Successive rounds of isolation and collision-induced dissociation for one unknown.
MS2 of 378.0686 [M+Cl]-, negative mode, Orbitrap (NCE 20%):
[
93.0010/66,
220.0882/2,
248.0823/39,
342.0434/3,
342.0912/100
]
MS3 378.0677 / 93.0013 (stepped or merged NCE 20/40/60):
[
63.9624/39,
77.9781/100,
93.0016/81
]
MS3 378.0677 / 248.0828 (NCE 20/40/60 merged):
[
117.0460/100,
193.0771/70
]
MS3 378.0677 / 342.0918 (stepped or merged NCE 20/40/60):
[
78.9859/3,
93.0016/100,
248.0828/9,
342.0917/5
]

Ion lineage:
C17H17ClN3O3S-, minus C15H12ClN3O gives C2H5O2S-
C17H17ClN3O3S-, minus C2H7ClO2S gives C15H10N3O-
C17H17ClN3O3S-, minus ClH gives C17H16N3O3S-
1. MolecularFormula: C17H17N3O3S
2. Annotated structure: CS(=O)(=O)CC(=O)NCc1ccc(-n2cnc3ccccc32)cc1
